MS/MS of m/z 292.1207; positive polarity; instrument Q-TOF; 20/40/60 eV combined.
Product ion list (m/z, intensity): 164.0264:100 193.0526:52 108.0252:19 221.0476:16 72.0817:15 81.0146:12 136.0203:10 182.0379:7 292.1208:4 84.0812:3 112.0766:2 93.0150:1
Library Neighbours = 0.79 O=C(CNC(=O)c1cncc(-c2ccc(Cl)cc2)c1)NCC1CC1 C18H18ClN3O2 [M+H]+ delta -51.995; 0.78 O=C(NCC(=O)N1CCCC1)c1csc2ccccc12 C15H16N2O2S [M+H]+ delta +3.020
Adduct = [M+H]+
Candidate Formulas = C13H14FN5O2 (+0.9 ppm), C15H18ClN3O (-1.4 ppm), C10H15F2N5O3 (-3.0 ppm), C10H20F3NO3S (+6.3 ppm); 29 CHNOPSFCl formulas within 10 ppm
Formula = C13H14FN5O2
Fragments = 221.0476 C9H6FN4O2+, 193.0526 C8H6FN4O+, 164.0264 C7H3FN3O+
Groups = amide, benzene ring, pyrrolidine, aryl fluoride
Smiles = O=C(NCC(=O)N1CCCC1)c1cc(F)cc2n[nH]nc12
